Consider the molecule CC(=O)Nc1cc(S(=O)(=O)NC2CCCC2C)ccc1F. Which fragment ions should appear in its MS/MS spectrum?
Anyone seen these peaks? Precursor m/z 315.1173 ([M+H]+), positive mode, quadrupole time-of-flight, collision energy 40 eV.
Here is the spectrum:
m/e:
81.0697, 110.0404, 111.0264, 112.0571, 152.0518, 216.0120
height:
4, 100, 10, 7, 33, 4
